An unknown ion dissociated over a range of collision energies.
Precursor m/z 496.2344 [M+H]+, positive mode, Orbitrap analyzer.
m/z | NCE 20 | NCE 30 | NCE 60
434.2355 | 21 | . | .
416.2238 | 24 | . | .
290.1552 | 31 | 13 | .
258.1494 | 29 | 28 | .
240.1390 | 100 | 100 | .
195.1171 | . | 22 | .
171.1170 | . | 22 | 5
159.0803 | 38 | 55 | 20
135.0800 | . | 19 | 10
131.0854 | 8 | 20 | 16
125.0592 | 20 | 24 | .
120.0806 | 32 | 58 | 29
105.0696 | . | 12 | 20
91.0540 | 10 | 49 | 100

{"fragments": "434.2355 C27H32NO4+; 416.2238 C27H30NO3+; 171.1170 C13H15+; 120.0806 C8H10N+; 105.0696 C8H9+; 91.0540 C7H7+", "formula": "C28H33NO7", "np_class": "Alkaloids / Pseudoalkaloids", "smiles": "CC1CC=CC2C3OC3(C)C(C)C3C(Cc4ccccc4)NC(=O)C23OC(=O)OC=CC(C)(O)C1=O", "reported_from": "Mariannaea elegans, Aspergillus flavipes and 4 more"}
